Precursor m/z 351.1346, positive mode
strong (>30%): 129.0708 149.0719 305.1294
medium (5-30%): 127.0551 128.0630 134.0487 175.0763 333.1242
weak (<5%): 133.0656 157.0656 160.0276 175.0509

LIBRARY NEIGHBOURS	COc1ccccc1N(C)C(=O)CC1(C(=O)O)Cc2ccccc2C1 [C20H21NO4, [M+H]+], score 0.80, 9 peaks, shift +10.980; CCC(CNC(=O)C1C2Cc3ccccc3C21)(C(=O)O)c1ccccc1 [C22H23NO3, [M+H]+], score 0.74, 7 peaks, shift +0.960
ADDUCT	[M+H]+
FORMULA	C20H18N2O4
FRAGMENTS	333.1242 C20H17N2O3+, 305.1294 C19H17N2O2+, 149.0719 C8H9N2O+, 129.0708 C10H9+, 128.0630 C10H8+
GROUPS	carboxylic acid, amide, methoxy, nitrile, benzene ring
SMILES	COc1ccc(C#N)cc1NC(=O)CC1(C(=O)O)Cc2ccccc2C1
NAME	2-{[(5-cyano-2-methoxyphenyl)carbamoyl]methyl}-2,3-dihydro-1H-indene-2-carboxylic acid
INSTRUMENT	Bruker timsTOF Pro 2
COLLISION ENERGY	20/40/60 eV combined
CCS	186.0
